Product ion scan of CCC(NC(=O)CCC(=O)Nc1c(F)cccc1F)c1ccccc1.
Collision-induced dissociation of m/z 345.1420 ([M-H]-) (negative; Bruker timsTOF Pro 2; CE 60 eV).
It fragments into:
88.0191  214, 108.0258  126, 116.0143  44, 125.0284  45, 128.0320  1000, 136.0208  90
